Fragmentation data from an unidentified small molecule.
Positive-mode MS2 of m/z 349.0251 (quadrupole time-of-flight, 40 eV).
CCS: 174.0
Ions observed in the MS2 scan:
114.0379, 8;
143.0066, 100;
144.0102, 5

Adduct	[M+H]+
Precursor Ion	C13H15ClFN2O2S2+
Formula	C13H14ClFN2O2S2
Smiles	Cc1cnc(CCNS(=O)(=O)Cc2cc(Cl)ccc2F)s1
